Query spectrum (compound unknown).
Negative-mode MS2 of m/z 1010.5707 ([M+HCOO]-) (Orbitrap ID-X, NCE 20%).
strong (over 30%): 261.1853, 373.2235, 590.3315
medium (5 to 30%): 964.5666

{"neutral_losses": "CH2O2 (formic acid from the adduct) to 964.5666", "formula": "C52H79N5O12", "rdbe": "16", "class": "Macrolide lactams", "name": "Zotarolimus", "smiles": "C1CCCC2C(=O)OC(C(C)CC3CCC(n4cnnn4)C(OC)C3)CC(=O)C(C)C=C(C)C(O)C(OC)C(=O)C(C)CC(C)C=CC=CC=C(C)C(OC)CC3CCC(C)C(O)(O3)C(=O)C(=O)N12"}
